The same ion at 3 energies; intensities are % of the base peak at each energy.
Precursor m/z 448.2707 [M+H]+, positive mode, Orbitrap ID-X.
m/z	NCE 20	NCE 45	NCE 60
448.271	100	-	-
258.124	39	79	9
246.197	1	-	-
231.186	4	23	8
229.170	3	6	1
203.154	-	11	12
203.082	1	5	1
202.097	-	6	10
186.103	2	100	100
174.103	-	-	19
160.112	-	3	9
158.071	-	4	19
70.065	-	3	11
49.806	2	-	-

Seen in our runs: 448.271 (C26H34N5O2+) tops the low-energy scan, 186.103 (C11H12N3+) tops the high-energy scan.
Q: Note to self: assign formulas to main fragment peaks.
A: 258.124 C14H16N3O2+; 231.186 C15H23N2+; 203.154 C13H19N2+; 202.097 C11H12N3O+; 186.103 C11H12N3+; 174.103 C10H12N3+; 158.071 C9H8N3+; 70.065 C4H8N+
Q: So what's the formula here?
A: C26H33N5O2
Q: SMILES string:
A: c1c(C)ccc(C)c1N1CCN(CCCNc2nc(C(=O)OCC)nc3ccccc23)CC1
